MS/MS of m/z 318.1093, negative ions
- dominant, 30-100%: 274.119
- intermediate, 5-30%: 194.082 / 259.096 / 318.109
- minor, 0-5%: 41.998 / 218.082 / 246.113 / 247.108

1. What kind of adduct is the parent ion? [M-H]-
2. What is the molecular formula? C15H17N3O5
3. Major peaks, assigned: 274.119 C14H16N3O3-, 194.082 C10H12NO3-
4. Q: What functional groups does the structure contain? carboxylic acid, amide, methoxy, benzene ring, pyrazole
5. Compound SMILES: COc1cc(C(=O)Nc2cnn(CC(=O)O)c2)cc(OC)c1C
6. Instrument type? Orbitrap ID-X
7. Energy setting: NCE 20
